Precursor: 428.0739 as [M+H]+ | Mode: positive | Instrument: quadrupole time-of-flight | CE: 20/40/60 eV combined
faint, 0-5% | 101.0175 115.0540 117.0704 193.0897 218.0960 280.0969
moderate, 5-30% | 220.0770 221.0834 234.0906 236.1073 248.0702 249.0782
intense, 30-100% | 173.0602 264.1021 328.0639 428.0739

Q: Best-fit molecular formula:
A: C20H17N3O4S2
Q: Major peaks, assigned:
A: 328.0639 C17H14NO4S+, 264.1021 C17H14NO2+, 173.0602 C11H9O2+
Q: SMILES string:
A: c1cc(S(=O)(=O)Nc2nccs2)ccc1NC(=O)c1oc2ccc(C)cc2c1C
Q: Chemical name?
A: 3,5-dimethyl-N-{4-[(1,3-thiazol-2-yl)sulfamoyl]phenyl}-1-benzofuran-2-carboxamide
